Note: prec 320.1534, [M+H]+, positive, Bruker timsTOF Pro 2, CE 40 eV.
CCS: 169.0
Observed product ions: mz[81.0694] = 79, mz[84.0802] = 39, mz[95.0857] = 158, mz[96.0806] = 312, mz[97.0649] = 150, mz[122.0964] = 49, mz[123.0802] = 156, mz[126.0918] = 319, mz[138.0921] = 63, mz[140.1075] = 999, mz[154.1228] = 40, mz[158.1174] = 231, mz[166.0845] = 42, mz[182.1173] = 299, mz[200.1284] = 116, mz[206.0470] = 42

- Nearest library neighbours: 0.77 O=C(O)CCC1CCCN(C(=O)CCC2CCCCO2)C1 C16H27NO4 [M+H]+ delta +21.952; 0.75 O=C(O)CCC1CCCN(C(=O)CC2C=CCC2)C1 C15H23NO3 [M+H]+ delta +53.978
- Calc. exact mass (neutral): 319.1453
- Formulas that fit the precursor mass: C13H23FN3O3P (+0.1 ppm), C9H24Cl2FN7 (+2.2 ppm), C14H25NO5S (+2.4 ppm), C17H22ClN3O (+3.1 ppm), C12H22FN5O2S (-5.3 ppm); 33 CHNOPSFCl formulas within 10 ppm
- Neutral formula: C14H25NO5S
- Which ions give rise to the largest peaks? 140.1075 C8H14NO+; 126.0918 C7H12NO+; 96.0806 C6H10N+
- What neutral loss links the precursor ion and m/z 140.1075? C6H12O4S
- Structure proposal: CC(C)(C)S(=O)(=O)CC(=O)N1CCCC(CCC(=O)O)C1
